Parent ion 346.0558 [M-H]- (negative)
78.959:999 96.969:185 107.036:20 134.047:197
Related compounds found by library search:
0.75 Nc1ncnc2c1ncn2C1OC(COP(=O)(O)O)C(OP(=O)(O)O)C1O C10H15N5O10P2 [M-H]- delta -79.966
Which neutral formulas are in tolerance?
C10H14N5O7P (0.0 ppm), C11H22ClNO5S2 (+0.8 ppm), C12H9N7O6 (+4.7 ppm); 50 CHNOPSFCl formulas within 5 ppm
From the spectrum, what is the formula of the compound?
C10H14N5O7P
Which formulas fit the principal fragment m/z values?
134.047 C5H4N5-, 96.969 H2O4P-, 78.959 O3P-
NP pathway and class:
Carbohydrates; Nucleosides; Purine nucleos(t)ides
Groups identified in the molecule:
alcohol, phosphate, imidazole, pyrimidine
Give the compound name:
5'-adenylic acid
Inferred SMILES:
Nc1ncnc2c1ncn2C1OC(COP(=O)(O)O)C(O)C1O
MS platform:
Orbitrap ID-X
Which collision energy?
NCE 60
